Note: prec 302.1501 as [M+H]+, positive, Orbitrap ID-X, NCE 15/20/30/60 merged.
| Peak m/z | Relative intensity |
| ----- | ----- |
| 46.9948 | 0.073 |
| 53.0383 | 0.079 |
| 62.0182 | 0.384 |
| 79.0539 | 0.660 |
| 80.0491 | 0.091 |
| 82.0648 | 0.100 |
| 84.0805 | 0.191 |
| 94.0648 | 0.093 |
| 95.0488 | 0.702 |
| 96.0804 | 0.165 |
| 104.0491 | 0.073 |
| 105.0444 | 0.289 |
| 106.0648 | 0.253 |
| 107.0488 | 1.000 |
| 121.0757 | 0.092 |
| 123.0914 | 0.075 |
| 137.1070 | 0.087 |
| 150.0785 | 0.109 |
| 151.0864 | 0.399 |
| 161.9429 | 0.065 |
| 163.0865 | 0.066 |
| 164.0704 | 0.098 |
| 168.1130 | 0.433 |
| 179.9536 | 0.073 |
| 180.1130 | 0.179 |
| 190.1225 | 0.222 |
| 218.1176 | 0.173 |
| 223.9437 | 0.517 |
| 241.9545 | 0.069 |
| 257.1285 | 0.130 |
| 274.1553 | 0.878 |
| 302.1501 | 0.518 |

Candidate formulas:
C16H19N3O3 (+0.6 ppm), C9H25ClN5O2P (-2.0 ppm), C12H23F3NO2P (+3.2 ppm), C13H26ClF2NS (-4.8 ppm), C14H24NO4P (-4.9 ppm); 16 CHNOPSFCl formulas within 5 ppm
Write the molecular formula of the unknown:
C16H19N3O3
Top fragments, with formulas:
274.1553 C15H20N3O2+; 168.1130 C8H14N3O+; 151.0864 C8H11N2O+; 107.0488 C7H7O+; 106.0648 C7H8N+; 105.0444 C6H5N2+; 95.0488 C6H7O+; 79.0539 C6H7+
Proposed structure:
Nc1cc(C2CCN(C(=O)COc3ccccc3)CC2)no1
Name:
1-[4-(5-AMINO-1,2-OXAZOL-3-YL)PIPERIDIN-1-YL]-2-PHENOXYETHAN-1-ONE
